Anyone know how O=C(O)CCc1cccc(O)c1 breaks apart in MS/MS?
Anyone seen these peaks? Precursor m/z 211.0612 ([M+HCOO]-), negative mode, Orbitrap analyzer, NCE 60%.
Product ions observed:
# intense (over 30%)
44.9978 106.0421 119.0498 121.0293 121.0657
